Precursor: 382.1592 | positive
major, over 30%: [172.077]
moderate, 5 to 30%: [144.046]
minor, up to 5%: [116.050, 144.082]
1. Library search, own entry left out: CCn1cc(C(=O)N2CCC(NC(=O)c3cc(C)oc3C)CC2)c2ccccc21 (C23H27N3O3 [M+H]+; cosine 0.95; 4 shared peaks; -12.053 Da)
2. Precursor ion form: [M+H]+
3. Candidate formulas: C21H23N3O2S (+2.2 ppm), C13H27F3NO6P (-2.3 ppm), C18H24ClF4NO (+9.6 ppm); 90 CHNOPSFCl formulas within 10 ppm
4. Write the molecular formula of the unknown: C21H23N3O2S
5. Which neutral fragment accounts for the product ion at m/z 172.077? C10H14N2OS
6. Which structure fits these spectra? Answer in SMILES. N(C(=O)c1ccsc1)C1CCN(C(=O)c2cn(CC)c3ccccc23)CC1
7. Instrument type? Bruker timsTOF Pro 2
8. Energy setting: 40 eV
9. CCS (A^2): 197.8
